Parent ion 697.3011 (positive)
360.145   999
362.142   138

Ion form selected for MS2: [2M+Na]+
Give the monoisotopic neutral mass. 337.1557
Q: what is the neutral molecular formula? C17H24ClN3O2
Which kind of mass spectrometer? Bruker timsTOF Pro 2
Which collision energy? 20/40/60 eV combined
CCS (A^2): 253.4
